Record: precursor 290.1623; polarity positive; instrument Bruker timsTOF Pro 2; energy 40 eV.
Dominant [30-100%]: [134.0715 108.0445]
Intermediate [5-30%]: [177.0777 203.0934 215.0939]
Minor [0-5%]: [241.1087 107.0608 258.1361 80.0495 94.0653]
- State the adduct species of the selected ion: [M+H]+
- Candidate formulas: C14H19N5O2 (+4.0 ppm), C11H20F5N3 (-9.4 ppm), C19H19N3 (-9.9 ppm); 15 CHNOPSFCl formulas within 10 ppm
- Elemental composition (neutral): C14H19N5O2
- Annotate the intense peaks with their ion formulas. 241.1087 C13H13N4O+, 215.0939 C11H11N4O+, 177.0777 C8H9N4O+, 134.0715 C7H8N3+, 108.0445 C6H6NO+
- Lost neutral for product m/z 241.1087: CH7NO
- Does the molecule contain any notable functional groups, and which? amide, methoxy
- What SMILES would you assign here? COCc1nc2n(n1)CC(NC(=O)c1ccn(C)c1)CC2
